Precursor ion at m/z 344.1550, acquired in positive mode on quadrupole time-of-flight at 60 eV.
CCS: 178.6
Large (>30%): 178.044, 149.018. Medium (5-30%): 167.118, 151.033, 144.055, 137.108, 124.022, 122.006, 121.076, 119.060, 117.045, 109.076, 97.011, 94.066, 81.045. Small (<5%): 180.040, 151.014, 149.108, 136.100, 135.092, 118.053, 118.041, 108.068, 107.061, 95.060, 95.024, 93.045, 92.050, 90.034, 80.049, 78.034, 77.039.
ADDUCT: [M+H]+
FRAGMENTS: 178.044 C8H8N3S+; 151.033 C7H7N2S+; 149.018 C7H5N2S+; 144.055 C8H6N3+; 121.076 C7H9N2+; 117.045 C7H5N2+; 94.066 C6H8N+; 81.045 C4H5N2+
FORMULA: C17H21N5OS
RDBE: 10
SMILES: CCn1nccc1C1OCCC1CNc1ncnc2sc(C)cc12
